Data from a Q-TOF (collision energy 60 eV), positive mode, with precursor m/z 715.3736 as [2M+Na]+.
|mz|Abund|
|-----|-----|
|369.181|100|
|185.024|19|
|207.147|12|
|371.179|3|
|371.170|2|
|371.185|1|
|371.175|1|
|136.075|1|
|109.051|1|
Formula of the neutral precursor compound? C16H30N2O4S
What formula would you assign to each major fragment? 369.181 C16H30N2NaO4S+, 207.147 C10H20N2NaO+, 185.024 C6H10NaO3S+
Deduced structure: CCC1CN(C(=O)CS(=O)(=O)CC(C)C)CC1N1CCOCC1
